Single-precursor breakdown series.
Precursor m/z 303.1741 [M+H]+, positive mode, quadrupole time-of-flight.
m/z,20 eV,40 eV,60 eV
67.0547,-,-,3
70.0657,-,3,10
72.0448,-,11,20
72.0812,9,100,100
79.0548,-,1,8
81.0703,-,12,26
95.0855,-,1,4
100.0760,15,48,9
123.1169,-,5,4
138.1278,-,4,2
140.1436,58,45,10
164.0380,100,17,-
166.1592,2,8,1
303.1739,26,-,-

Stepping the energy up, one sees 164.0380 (C5H10NO3S+) lose its lead to 72.0812 (C4H10N+).
- Major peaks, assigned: 164.0380 C5H10NO3S+, 140.1436 C9H18N+, 100.0760 C5H10NO+, 81.0703 C6H9+, 72.0812 C4H10N+, 72.0448 C3H6NO+
- Neutral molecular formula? C14H26N2O3S
- Which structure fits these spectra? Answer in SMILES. CC(C(=O)N(C)C)S(=O)(=O)N1CCCC2(CCCC2)C1
